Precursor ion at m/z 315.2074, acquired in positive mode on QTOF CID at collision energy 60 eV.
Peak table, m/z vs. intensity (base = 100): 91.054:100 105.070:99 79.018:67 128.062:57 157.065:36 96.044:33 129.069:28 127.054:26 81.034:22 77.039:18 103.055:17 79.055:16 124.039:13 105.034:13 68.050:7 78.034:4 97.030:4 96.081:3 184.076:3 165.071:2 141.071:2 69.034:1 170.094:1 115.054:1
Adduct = [M+H]+
Fragments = 157.065 C11H9O+; 129.069 C10H9+; 128.062 C10H8+; 127.054 C10H7+; 105.070 C8H9+; 96.044 C5H6NO+; 81.034 C5H5O+; 79.018 C5H3O+
Formula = C19H26N2O2
Smiles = CCCC(C)(NC(=O)c1ccc(CN(C)C)o1)c1ccccc1
